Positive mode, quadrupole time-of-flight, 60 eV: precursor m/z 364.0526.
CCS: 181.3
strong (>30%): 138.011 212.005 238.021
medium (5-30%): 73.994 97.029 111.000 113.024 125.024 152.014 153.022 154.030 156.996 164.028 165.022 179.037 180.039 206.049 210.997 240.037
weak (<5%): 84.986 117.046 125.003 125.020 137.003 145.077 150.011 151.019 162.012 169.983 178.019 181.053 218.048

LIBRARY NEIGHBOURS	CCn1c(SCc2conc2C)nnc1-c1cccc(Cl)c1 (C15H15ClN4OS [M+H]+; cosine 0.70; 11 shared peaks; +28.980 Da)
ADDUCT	[M+H]+
NEUTRAL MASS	363.0444
CANDIDATE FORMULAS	C13H9N5O8 (+0.6 ppm), C16H14ClN3O3S (+2.4 ppm), C9H17Cl2FN5O3P (+6.4 ppm); 138 CHNOPSFCl formulas within 10 ppm
FORMULA	C16H14ClN3O3S
FRAGMENTS	238.021 C10H9ClN3S+; 212.005 C8H7ClN3S+; 156.996 C6H5O3S+
SMILES	n1nc(SCc2cc(=O)c(O)co2)n(CC)c1-c1ccc(Cl)cc1
